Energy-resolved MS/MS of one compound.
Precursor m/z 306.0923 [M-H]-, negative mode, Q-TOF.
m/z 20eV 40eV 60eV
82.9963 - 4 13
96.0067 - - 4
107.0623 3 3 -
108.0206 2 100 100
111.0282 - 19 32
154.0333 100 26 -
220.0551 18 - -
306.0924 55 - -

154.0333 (C7H8NOS-) dominates at low energy and 108.0206 (C4H2N3O-) at high energy.
Fragments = 220.0551 C10H10N3OS-; 154.0333 C7H8NOS-; 111.0282 C6H7S-; 108.0206 C4H2N3O-; 82.9963 C4H3S-
Formula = C14H17N3O3S
Smiles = CCc1ccsc1C(=O)Nc1ccn(C(C)(C)C(=O)O)n1
Name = 2-[3-(3-ethylthiophene-2-amido)-1H-pyrazol-1-yl]-2-methylpropanoic acid
